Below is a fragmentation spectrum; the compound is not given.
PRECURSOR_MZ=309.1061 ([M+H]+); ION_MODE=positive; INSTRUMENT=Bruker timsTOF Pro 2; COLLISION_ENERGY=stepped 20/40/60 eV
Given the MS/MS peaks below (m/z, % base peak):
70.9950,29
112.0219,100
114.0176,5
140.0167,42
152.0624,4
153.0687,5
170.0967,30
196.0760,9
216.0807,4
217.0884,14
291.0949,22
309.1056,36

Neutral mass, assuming [M+H]+: 309.1061 - 1.0073 = 308.0988 Da.
formula_candidates=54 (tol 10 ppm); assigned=C18H16N2OS; error=+1.6 ppm; rdbe=12
Reading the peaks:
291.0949 C18H15N2S+, loss of water (H2O)
196.0760 C13H10NO+, loss of C5H7NS
170.0967 C12H12N+, loss of C6H5NOS
140.0167 C6H6NOS+, loss of C12H11N
112.0219 C5H6NS+, loss of C13H11NO
These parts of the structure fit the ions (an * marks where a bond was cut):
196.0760 *C(=O)Nc1ccccc1-c1ccccc1
170.0967 *Nc1ccccc1-c1ccccc1
140.0167 *C(=O)Cc1csc(C)n1
112.0219 *Cc1csc(C)n1
Assigned: N-{[1,1'-biphenyl]-2-yl}-2-(2-methyl-1,3-thiazol-4-yl)acetamide / C18H16N2OS / Cc1nc(CC(=O)Nc2ccccc2-c2ccccc2)cs1
